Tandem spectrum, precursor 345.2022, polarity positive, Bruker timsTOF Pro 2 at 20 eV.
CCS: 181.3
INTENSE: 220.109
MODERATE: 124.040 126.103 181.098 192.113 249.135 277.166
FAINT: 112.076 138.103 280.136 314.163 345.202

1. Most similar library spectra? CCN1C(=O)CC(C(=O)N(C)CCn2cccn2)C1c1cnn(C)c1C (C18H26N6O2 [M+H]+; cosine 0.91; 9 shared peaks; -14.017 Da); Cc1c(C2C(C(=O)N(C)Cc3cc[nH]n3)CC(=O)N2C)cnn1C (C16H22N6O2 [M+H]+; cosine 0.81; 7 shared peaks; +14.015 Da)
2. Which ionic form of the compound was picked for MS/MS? [M+H]+
3. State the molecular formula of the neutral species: C17H24N6O2
4. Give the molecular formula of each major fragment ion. 249.135 C12H17N4O2+; 220.109 C11H14N3O2+; 192.113 C10H14N3O+; 181.098 C9H13N2O2+; 126.103 C6H12N3+
5. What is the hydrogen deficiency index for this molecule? 9
6. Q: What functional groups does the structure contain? amide, lactam, pyrazole
7. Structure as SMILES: C(=O)(C1CC(=O)N(C)C1c1cnn(C)c1C)N(C)CCn1cccn1
